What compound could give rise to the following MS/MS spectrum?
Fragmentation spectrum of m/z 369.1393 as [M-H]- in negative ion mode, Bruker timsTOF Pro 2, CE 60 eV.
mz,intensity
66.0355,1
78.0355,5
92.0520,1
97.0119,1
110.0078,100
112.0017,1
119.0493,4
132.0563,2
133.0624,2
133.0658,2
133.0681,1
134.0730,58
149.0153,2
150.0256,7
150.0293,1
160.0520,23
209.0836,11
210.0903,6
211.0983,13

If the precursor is [M-H]-, then M = 369.1393 + 1.0073 = 370.1466 Da.
Accurate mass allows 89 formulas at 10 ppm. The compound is C19H22N4O2S (+0.6 ppm, 11 rings plus double bonds).
Proposed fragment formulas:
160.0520 C8H6N3O-, loss of C11H15NOS
150.0256 C7H6N2S-, loss of C12H15N2O2
134.0730 C7H8N3-, loss of C12H13NO2S
110.0078 C5H4NS-, loss of C14H17N3O2
78.0355 C5H4N-, loss of C14H17N3O2S
Conclusion: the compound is C1CCC(Cn2c(C)c(C)c(C#N)c2NC(=O)CSc2ccccn2)O1, formula C19H22N4O2S.
